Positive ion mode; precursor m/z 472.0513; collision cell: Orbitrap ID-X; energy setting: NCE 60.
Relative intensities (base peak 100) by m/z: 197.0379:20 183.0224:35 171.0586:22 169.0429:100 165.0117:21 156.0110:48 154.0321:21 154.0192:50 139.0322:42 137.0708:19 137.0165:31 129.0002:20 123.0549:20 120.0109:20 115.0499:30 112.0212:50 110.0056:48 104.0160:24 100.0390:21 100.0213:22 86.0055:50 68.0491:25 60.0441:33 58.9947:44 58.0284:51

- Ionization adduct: [M+H]+
- The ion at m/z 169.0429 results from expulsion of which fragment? C8H9N5O4S2
- Give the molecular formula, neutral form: C15H17N7O5S3
- Translate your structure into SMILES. COC1(NC(=O)CSCC#N)C(=O)N2C(C(=O)O)=C(CSc3nnnn3C)CSC21
- What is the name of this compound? cefmetazole
